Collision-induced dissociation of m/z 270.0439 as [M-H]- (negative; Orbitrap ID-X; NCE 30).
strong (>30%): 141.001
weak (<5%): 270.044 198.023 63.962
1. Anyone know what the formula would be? C11H13NO5S
2. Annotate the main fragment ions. 141.001 C6H5O2S-
3. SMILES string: O=C(O)C1CC(O)CN1S(=O)(=O)c1ccccc1
